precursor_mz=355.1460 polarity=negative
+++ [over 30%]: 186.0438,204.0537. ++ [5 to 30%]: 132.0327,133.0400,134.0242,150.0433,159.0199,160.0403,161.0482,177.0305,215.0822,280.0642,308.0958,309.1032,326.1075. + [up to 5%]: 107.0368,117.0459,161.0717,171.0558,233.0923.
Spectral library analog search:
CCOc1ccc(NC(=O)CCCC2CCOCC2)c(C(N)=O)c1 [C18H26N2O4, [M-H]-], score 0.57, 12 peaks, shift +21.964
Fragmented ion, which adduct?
[M-H]-
Formula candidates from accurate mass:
C20H21FN2O3 (-1.0 ppm), C17H28ClF3S (-5.5 ppm), C11H26FN6O2PS (-7.5 ppm), C15H27F3N2S2 (-9.8 ppm); 69 CHNOPSFCl formulas within 10 ppm
Neutral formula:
C20H21FN2O3
Ion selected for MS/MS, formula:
C20H20FN2O3-
Which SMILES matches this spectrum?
CCOc1ccc(NC(=O)C2CCC2c2ccc(F)cc2)c(C(N)=O)c1
Which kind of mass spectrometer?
Bruker timsTOF Pro 2
Energy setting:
40 eV
Collision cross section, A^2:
202.9
